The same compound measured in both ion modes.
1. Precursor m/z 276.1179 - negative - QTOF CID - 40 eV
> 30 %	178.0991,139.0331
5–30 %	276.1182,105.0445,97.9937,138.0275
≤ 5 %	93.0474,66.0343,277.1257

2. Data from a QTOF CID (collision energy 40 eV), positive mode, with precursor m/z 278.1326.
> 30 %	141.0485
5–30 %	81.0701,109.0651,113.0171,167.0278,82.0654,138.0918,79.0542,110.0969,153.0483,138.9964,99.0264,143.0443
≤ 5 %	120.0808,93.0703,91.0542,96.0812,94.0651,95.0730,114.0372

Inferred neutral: 277.1252 from 276.1179 as [M-H]-, 277.1253 from 278.1326 as [M+H]+
formula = C14H19N3OS
fragments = from the [M-H]- precursor, 139.0331 C6H7N2S-; 138.0275 C6H6N2S-; 105.0445 C6H5N2-; 97.9937 C3H2N2S-; 66.0343 C4H4N-
name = N-(4-cyclopropyl-1,3-thiazol-2-yl)-6-azaspiro[2.5]octane-1-carboxamide
smiles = O=C(Nc1nc(C2CC2)cs1)C1CC12CCNCC2
